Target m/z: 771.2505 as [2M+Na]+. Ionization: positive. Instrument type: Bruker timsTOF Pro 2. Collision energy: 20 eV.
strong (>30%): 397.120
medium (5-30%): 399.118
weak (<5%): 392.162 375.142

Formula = C19H22N2O4S
